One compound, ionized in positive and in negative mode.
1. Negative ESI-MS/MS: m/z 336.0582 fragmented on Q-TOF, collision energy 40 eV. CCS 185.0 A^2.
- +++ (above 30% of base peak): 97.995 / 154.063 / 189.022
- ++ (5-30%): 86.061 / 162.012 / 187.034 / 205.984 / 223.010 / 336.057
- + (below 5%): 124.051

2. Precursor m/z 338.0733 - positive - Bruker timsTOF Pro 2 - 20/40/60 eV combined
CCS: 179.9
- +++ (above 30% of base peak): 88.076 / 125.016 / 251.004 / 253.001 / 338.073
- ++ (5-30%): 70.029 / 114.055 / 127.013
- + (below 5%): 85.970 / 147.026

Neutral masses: 337.0655 from 336.0582 as [M-H]-, 337.0660 from 338.0733 as [M+H]+.
Question: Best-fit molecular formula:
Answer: C15H16ClN3O2S
Question: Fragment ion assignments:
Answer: from the [M+H]+ precursor, 251.004 C11H8ClN2OS+; 125.016 C7H6Cl+; 114.055 C5H8NO2+; 88.076 C4H10NO+; 70.029 C3H4NO+
Question: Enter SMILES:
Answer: C(=O)(Nc1ncc(Cc2ccccc2Cl)s1)N1CCOCC1
